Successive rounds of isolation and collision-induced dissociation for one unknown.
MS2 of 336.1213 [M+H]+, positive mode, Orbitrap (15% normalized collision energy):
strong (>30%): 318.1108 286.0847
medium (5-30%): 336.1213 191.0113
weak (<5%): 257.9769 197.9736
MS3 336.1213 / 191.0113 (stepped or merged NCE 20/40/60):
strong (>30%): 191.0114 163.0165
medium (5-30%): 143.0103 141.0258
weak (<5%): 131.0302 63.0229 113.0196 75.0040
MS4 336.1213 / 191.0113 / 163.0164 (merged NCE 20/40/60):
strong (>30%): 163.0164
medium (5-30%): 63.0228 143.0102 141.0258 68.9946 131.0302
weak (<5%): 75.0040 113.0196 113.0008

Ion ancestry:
C15H18F4NO3+, minus C7H15NO2 gives C8H3F4O+, minus CO gives C7H3F4+
formula	C15H17F4NO3
name	1-[2-fluoro-5-(trifluoromethyl)benzoyl]-4-(methoxymethyl)piperidin-4-ol
smiles	COCC1(O)CCN(C(=O)c2cc(C(F)(F)F)ccc2F)CC1
